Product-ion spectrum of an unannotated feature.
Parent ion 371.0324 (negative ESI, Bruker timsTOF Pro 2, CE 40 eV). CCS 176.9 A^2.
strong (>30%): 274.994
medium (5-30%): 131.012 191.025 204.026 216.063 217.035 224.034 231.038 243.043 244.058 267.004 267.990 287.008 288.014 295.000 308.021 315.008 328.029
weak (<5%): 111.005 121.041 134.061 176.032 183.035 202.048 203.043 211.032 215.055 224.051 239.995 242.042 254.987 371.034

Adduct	[M-H]-
Neutral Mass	372.0392
Precursor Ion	C15H10F3N2O4S-
Fragments	328.029 C14H9F3NO3S-, 315.008 C12H6F3N2O3S-, 131.012 C6H2F3-
Neutral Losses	CHNO (isocyanic acid) to 328.029
Formula	C15H11F3N2O4S
Rdbe	10
Groups	lactam; aniline nitrogen; sulfonamide; benzene ring; aryl fluoride
Smiles	CC1Oc2ccc(NS(=O)(=O)c3ccc(F)c(F)c3F)cc2NC1=O
